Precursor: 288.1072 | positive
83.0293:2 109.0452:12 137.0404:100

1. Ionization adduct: [M+H]+
2. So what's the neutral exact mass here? 287.0991
3. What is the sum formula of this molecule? C13H18FNO3S
4. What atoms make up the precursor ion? C13H19FNO3S+
5. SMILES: Cc1ccc(C(=O)NCC(C)(C)S(C)(=O)=O)c(F)c1
6. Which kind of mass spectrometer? Bruker timsTOF Pro 2
7. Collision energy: 40 eV
8. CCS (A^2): 159.3
